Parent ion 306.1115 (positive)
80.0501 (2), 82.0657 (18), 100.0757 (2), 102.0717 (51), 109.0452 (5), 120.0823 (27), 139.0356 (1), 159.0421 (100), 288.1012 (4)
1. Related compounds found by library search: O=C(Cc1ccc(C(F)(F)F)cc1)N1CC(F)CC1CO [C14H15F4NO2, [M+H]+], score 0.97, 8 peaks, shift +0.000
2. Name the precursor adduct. [M+H]+
3. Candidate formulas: C14H15F4NO2 (+1.1 ppm), C12H15N7OS (-5.4 ppm), C7H18F2N5O4P (-7.3 ppm), C8H18ClF2N5O3 (-7.9 ppm), C13H21FNO2PS (+9.0 ppm); 47 CHNOPSFCl formulas within 10 ppm
4. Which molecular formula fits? C14H15F4NO2
5. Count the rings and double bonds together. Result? 6
6. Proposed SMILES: C1C(F)CC(CO)N1C(=O)Cc1cccc(C(F)(F)F)c1
7. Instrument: Bruker timsTOF Pro 2
8. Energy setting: 40 eV
9. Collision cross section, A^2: 164.5
